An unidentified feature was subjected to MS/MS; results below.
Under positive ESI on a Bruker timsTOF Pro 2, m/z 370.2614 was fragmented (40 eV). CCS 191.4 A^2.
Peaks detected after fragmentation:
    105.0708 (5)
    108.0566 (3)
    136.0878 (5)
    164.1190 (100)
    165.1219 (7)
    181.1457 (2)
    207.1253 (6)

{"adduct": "[M+H]+", "formula": "C21H31N5O", "smiles": "Cc1ccccc1CC(C)(C)NC(=O)NC1CCCN(c2cnn(C)c2)C1"}
